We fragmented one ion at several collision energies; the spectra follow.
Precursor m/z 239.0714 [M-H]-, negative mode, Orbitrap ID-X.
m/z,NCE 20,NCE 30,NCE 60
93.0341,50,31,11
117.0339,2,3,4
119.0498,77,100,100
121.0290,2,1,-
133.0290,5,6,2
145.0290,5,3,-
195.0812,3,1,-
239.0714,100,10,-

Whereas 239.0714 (C15H11O3-) is the most intense fragment under gentle conditions, 119.0498 (C8H7O-) prevails under harsh ones.
- Which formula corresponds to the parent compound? C15H12O3
- Best-matching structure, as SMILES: C1(O)(c2ccccc2)CC(=O)c2ccccc2O1
- State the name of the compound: 2-hydroxyflavanone
